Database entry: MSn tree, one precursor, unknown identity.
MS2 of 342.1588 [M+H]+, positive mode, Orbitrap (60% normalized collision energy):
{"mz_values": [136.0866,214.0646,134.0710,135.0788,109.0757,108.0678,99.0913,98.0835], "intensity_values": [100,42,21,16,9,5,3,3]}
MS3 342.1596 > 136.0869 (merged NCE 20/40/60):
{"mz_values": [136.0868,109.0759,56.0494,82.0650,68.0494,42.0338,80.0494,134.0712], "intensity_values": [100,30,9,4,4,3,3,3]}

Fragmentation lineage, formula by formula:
C14H24N5O3S+ -(C7H14N2O3S)-> C7H10N3+
Formula	C14H23N5O3S
Smiles	CN1CCN(C(=O)C2c3cnn(C)c3CCN2S(C)(=O)=O)CC1
Name	1-{5-methanesulfonyl-1-methyl-1H,4H,5H,6H,7H-pyrazolo[4,3-c]pyridine-4-carbonyl}-4-methylpiperazine
